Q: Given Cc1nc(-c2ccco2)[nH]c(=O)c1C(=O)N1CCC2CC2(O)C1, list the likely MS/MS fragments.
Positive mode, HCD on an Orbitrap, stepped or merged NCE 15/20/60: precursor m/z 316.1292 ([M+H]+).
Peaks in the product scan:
# major (above 30% of base peak)
94.0281 221.0557 203.0450
# moderate (5-30%)
316.1297 42.0335
# minor (below 5%)
232.0720
